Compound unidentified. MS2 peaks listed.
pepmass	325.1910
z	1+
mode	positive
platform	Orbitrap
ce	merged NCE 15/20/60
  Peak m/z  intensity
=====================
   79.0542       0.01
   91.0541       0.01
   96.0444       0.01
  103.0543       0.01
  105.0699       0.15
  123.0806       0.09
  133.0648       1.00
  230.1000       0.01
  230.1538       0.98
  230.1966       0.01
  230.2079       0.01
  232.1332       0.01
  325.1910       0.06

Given [M+H]+, one obtains M = 325.1910 - 1.0073 = 324.1837 Da.
There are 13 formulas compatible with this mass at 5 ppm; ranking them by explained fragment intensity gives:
C20H24N2O2 -0.2 ppm, 99%
C17H25FN2O3 -3.7 ppm, 99%
C13H21FN8O +4.6 ppm, 99%
Coverage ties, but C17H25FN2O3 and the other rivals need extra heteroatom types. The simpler C20H24N2O2 is right (-0.2 ppm; RDBE 10).
My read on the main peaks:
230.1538 C15H20NO+, loss of C5H5NO
133.0648 C9H9O+, loss of C11H16N2O
105.0699 C8H9+, loss of C12H16N2O2
Fragment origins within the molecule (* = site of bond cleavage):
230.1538 *CC1CCCN(C(=O)c2cc(C)ccc2C)C1
133.0648 *C(=O)c1cc(C)ccc1C
105.0699 *c1cc(C)ccc1C
Hence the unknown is Cc1ccc(C)c(C(=O)N2CCCC(COc3ccncc3)C2)c1, corresponding to C20H24N2O2.
